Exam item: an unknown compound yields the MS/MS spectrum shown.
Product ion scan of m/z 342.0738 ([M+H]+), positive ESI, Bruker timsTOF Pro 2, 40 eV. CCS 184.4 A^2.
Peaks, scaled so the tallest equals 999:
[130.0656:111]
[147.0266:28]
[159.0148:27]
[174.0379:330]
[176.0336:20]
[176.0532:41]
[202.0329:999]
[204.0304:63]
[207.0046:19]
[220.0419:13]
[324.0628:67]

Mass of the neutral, [M+H]+ basis: 342.0738 - 1.0073 = 341.0665 Da
Of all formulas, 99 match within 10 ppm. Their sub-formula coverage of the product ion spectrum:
C14H16FN3O2S2 -0.8 ppm, 100%
C17H15N3OS2 +2.5 ppm, 99%
C16H11F4NO3 -2.9 ppm, 100%
Both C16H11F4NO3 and C17H15N3OS2 rationalize the MS/MS pattern to the same extent, and the correct formula is C17H15N3OS2 (+2.5 ppm, RDBE 12).
Consistent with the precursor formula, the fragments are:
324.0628 C17H14N3S2+, loss of water (H2O)
202.0329 C11H8NOS+, loss of C6H8N2S
176.0532 C10H10NS+, loss of C7H6N2OS
174.0379 C10H8NS+, loss of C7H8N2OS
Substructures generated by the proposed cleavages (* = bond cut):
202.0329 *C(=O)c1csc(-c2ccc(C)cc2)n1
176.0532 *c1csc(-c2ccc(C)cc2)n1
174.0379 *c1csc(-c2ccc(C)cc2)n1
These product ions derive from Cc1ccc(-c2nc(C(=O)Nc3nc4c(s3)CCC4)cs2)cc1, molecular formula C17H15N3OS2.
